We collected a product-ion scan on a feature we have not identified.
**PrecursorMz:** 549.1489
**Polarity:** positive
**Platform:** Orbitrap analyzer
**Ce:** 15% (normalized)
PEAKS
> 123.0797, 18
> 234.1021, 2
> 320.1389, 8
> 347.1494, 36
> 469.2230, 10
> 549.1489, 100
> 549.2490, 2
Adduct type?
[M+H]+
Neutral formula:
C28H29BrN4O3
Structure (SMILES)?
c1cncc2c(Nc3ccc(CC(NC4=C(Br)C(=O)C45CCCCC5)C(=O)OCC)cc3)nccc12
Which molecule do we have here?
Zaurategrast ethyl ester
